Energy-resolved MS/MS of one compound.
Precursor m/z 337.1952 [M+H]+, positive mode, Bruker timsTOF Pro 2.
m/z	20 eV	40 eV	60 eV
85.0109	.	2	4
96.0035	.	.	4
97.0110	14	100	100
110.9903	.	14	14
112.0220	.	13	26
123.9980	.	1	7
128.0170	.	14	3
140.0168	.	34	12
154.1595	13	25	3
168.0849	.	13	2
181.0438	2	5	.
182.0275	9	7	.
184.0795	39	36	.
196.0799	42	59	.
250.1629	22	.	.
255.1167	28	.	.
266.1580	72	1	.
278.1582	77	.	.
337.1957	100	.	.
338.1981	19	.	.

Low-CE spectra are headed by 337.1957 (C18H29N2O2S+); high-CE spectra are headed by 97.0110 (C5H5S+).
FORMULA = C18H28N2O2S
SMILES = CC(=O)NCc1ccc(C(=O)N(CC(C)C)C2CCCCC2)s1
